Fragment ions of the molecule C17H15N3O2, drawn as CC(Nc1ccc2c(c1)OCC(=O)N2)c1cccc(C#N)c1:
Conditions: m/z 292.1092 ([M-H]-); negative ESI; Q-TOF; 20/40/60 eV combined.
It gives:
162.044: 100% (C8H6N2O2-), 133.041: 13% (C7H5N2O-),
161.036: 8% (C8H5N2O2-), 292.108: 7% (C17H14N3O2-),
119.025: 5% (C6H3N2O-), 120.033: 2% (C6H4N2O-)
Ion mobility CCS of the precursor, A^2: 179.1
